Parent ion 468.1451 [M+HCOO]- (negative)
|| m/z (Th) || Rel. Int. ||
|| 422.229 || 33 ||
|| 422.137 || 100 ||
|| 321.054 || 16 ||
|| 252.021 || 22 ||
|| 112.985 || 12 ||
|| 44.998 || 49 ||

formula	C22H22ClN5O2
fragments	422.137 C22H21ClN5O2-, 321.054 C17H10ClN4O-
class	Benzodiazepines / 1,4-benzodiazepines
smiles	CCNC(=O)CC1N=C(c2ccc(Cl)cc2)c2cc(OC)ccc2-n2c(C)nnc21
instrument	Orbitrap ID-X
collision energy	NCE 15/20/60 merged
